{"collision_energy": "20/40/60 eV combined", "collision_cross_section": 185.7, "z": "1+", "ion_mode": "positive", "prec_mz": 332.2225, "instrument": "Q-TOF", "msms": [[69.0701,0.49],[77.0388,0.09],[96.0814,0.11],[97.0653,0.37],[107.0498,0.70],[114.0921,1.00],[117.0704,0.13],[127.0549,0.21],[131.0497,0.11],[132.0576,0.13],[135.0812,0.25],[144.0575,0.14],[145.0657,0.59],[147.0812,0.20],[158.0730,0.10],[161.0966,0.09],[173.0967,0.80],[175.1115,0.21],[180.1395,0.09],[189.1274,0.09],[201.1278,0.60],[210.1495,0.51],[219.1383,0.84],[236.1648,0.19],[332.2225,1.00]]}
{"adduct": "[M+H]+", "candidate_formulas": "C20H29NO3 (+1.4 ppm), C18H31F2NS (+2.1 ppm), C15H30ClN5O (+4.0 ppm); 14 CHNOPSFCl formulas within 10 ppm", "formula": "C20H29NO3", "rdbe": "7", "smiles": "CCOc1ccc(C2(CNC(=O)C3CCCC3)CCOCC2)cc1", "name": "N-{[4-(4-ethoxyphenyl)oxan-4-yl]methyl}cyclopentanecarboxamide"}
